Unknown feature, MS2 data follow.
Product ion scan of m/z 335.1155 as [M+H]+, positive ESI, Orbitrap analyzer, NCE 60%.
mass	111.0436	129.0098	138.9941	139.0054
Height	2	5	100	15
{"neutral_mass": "334.1084", "precursor_ion": "C17H20ClN2O3+", "fragments": "139.0054 C6H4ClN2+; 138.9941 C7H4ClO+", "formula": "C17H19ClN2O3", "smiles": "C1CC2C(=O)N(NC(=O)c3ccccc3Cl)C(=O)C1(C)C2(C)C", "name": "2-chloro-N-(1,8,8-trimethyl-2,4-dioxo-3-azabicyclo[3.2.1]oct-3-yl)benzamide"}
